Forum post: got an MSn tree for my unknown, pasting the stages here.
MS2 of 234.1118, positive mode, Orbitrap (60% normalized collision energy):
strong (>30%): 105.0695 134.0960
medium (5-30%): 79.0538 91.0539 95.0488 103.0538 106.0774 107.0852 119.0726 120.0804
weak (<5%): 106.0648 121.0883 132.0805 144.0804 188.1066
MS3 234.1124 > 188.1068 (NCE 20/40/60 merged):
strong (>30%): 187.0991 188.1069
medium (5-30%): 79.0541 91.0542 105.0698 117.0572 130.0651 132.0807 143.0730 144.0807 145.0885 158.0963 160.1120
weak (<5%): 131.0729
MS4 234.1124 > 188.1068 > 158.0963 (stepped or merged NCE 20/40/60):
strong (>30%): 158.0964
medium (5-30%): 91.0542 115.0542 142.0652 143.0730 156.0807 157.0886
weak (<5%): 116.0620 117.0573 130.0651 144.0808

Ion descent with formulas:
C13H16NO3+ -(CH2O2)-> C12H14NO+ -(CH2O)-> C11H12N+
{"adduct": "[M+H]+", "formula": "C13H15NO3", "smiles": "Cc1cccc(N2CC(C(=O)O)CC2=O)c1C"}
